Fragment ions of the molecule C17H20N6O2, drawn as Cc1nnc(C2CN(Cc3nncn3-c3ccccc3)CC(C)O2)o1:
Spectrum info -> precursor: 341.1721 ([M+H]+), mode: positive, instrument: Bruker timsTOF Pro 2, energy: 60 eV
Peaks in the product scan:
strong (>30%): 112.0762 [C6H10NO+]
medium (5-30%): 84.0816 [C5H10N+] 99.0562 [C4H7N2O+] 111.0560 [C5H7N2O+] 146.0717 [C8H8N3+]
weak (<5%): 77.0398 [C6H5+] 82.0663 [C5H8N+] 83.0610 [C4H7N2+] 84.0451 [C4H6NO+] 98.0606 [C5H8NO+] 140.0712 [C7H10NO2+] 196.1085 [C9H14N3O2+]
